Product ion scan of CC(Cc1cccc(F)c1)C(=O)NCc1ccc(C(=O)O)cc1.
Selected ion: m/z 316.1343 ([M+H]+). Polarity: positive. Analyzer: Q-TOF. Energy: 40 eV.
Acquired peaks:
135.0444 100
107.0494 83
109.0451 42
77.0391 6
